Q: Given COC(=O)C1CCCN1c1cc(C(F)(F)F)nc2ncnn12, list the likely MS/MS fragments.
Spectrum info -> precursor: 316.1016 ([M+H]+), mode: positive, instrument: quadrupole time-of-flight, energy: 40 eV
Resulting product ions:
masses: [202.047, 216.050, 229.057, 230.078, 242.066, 256.081, 274.055, 316.102]
heights: [0.153, 0.329, 0.294, 0.694, 0.108, 0.502, 0.163, 1.000]
label: [null, "C7H5F3N5+", null, null, "C9H7F3N5+", "C10H9F3N5+", "C9H7F3N5O2+", "C12H13F3N5O2+"]
Collision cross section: 163.6
